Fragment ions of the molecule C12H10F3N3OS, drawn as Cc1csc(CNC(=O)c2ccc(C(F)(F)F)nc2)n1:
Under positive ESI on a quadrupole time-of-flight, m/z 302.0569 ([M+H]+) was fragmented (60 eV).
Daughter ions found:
m, 5–30 % at m/z 68.050	85.011.
s, > 30 % at m/z 70.995	72.003	96.025	112.022	126.016	146.022 [C6H3F3N+].
